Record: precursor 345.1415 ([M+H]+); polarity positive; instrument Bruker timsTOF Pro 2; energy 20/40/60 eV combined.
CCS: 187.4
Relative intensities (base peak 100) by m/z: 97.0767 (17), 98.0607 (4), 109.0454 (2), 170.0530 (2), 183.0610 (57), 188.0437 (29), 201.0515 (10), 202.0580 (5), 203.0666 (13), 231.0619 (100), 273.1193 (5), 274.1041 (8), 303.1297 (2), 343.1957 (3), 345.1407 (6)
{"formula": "C19H18F2N2O2", "smiles": "Cc1cc(F)ccc1-c1ccc(C(=O)N2CCNC(=O)CC2)cc1F"}
